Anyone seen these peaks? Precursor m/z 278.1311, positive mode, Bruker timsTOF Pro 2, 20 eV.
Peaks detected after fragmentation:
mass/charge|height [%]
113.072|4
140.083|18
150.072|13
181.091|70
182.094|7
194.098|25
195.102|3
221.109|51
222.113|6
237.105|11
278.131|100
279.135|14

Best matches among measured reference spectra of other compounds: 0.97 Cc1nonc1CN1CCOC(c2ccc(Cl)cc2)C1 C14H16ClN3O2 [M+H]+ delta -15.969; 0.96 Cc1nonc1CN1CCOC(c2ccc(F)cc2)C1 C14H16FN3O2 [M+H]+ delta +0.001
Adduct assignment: [M+H]+
Molecular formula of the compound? C14H16FN3O2
Assign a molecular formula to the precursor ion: C14H17FN3O2+
Ring/double-bond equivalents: 8
Canonical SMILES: Cc1nonc1CN1CCOC(c2cccc(F)c2)C1
